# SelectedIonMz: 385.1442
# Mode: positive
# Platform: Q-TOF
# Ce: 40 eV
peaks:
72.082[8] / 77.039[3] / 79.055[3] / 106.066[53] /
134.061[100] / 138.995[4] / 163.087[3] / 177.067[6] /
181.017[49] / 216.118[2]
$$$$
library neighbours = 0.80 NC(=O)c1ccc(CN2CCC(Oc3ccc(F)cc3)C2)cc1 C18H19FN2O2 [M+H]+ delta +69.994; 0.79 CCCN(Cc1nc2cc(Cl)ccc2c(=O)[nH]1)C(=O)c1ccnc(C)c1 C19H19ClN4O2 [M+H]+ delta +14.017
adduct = [M+H]+
formula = C20H21ClN4O2
smiles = Cc1ccncc1CC(=O)N(Cc1nnc(-c2ccccc2Cl)o1)C(C)C
name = N-{[5-(2-chlorophenyl)-1,3,4-oxadiazol-2-yl]methyl}-2-(4-methylpyridin-3-yl)-N-(propan-2-yl)acetamide
